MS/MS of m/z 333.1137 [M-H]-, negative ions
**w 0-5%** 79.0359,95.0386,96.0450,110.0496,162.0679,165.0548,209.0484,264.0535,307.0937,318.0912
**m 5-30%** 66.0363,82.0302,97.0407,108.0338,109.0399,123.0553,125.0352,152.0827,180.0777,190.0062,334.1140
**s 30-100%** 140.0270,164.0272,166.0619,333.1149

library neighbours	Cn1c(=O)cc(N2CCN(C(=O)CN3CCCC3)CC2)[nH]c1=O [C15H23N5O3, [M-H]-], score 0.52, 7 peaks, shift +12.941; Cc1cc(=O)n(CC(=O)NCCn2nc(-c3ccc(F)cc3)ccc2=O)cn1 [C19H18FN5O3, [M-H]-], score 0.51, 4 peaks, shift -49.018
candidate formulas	C16H19ClN4O2 (+4.0 ppm), C16H27ClOS2 (+5.4 ppm), C13H20ClF5N2 (-7.6 ppm), C10H19F4N4O2P (+8.4 ppm), C13H25ClF2O3S (+8.6 ppm); 75 CHNOPSFCl formulas within 10 ppm
formula	C16H19ClN4O2
smiles	Cc1c(Cl)cccc1N1CCN(C(=O)c2cc(O)n(C)n2)CC1
instrument	Bruker timsTOF Pro 2
collision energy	40 eV
ccs	189.9
